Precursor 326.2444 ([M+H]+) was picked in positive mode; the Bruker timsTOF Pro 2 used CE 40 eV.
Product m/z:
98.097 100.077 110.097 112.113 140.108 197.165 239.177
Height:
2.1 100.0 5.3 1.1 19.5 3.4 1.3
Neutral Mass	325.2365
Precursor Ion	C17H32N3O3+
Fragments	197.165 C11H21N2O+; 140.108 C8H14NO+; 110.097 C7H12N+; 100.077 C5H10NO+
Diagnostic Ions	100.077 = methylene-morpholinium
Formula	C17H31N3O3
Rdbe	4
Groups	amide; tertiary amine; morpholine; pyrrolidine
Smiles	CC(C(=O)NCC1CCCO1)N1CCC(CN2CCOCC2)C1
